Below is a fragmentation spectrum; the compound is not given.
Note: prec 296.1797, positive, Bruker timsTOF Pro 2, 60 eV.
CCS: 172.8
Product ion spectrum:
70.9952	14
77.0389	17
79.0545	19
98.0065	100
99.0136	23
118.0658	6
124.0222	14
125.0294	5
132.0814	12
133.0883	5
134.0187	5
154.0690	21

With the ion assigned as [M+H]+, the free molecule has mass 296.1797 - 1.0073 = 295.1724.
Candidate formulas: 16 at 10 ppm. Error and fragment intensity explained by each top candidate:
C15H25N3OS +2.0 ppm, 100%
C12H23F2N3O3 +5.7 ppm, 75%
C8H22FN9S +7.2 ppm, 85%
Note: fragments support C15H25N3OS best. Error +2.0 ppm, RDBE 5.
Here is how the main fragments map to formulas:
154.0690 C8H12NS+, loss of C7H14N2O
134.0187 C8H6S+, loss of C7H20N3O
124.0222 C6H6NS+, loss of C9H20N2O
98.0065 C4H4NS+, loss of C11H22N2O
79.0545 C6H7+, loss of C9H19N3OS
Product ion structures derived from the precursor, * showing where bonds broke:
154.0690 *c1cnc(C2CCCC2)s1
98.0065 *Cc1cnc(*)s1
This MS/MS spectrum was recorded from CC(C)(C)N(CC(N)=O)Cc1cnc(C2CCCC2)s1, which has the formula C15H25N3OS.
